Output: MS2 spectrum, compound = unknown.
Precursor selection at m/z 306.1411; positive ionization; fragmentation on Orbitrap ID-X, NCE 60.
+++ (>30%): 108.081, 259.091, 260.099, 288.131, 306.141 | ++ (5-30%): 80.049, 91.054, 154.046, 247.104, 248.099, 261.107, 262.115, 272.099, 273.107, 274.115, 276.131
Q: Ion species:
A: [M+H]+
Q: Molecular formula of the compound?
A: C16H17F2N3O
Q: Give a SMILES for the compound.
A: Cc1nc(Nc2ccc(F)cc2F)cc(C2CCOCC2)n1
